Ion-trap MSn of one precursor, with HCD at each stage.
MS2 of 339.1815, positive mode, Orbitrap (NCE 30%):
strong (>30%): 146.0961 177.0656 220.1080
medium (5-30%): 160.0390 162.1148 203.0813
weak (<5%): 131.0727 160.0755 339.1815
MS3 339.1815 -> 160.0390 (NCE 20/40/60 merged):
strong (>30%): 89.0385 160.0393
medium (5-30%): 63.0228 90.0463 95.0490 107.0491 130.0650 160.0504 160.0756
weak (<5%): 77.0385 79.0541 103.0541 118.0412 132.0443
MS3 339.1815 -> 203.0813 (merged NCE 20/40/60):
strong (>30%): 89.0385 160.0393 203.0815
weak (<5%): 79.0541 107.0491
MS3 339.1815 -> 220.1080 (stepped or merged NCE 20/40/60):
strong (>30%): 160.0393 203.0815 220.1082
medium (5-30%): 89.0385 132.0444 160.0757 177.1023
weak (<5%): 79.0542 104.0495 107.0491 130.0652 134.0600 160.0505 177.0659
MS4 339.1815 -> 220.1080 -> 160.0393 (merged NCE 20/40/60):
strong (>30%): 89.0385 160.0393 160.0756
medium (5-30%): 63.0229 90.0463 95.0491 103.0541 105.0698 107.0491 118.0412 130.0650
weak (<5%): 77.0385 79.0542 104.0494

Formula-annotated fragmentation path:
C19H23N4O2+ -(C10H17N3)-> C9H6NO2+
C19H23N4O2+ -(C8H12N2)-> C11H11N2O2+
C19H23N4O2+ -(C8H9N)-> C11H14N3O2+ -(C2H8N2)-> C9H6NO2+
ADDUCT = [M+H]+
FORMULA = C19H22N4O2
SMILES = CN1CCN(C(=O)c2ccc(CNC(N)=O)cc2)Cc2ccccc21
